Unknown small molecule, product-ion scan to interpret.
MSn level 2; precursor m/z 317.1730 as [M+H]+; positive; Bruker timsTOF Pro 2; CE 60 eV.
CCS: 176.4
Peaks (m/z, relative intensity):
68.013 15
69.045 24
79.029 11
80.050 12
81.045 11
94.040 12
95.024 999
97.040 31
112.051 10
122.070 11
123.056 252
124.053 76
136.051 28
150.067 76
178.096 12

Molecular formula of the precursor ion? C15H21N6O2+. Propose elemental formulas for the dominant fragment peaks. 150.067 C7H8N3O+; 123.056 C6H7N2O+; 95.024 C4H3N2O+. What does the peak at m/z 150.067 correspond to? C7H8N3O+. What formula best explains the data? C15H20N6O2. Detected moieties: amide; aniline nitrogen; piperidine; pyrazole. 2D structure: CCn1cc(C(=O)NC2CCCN(c3ncc[nH]c3=O)C2)cn1. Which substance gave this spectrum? 1-ethyl-N-[1-(3-oxo-3,4-dihydropyrazin-2-yl)piperidin-3-yl]-1H-pyrazole-4-carboxamide.
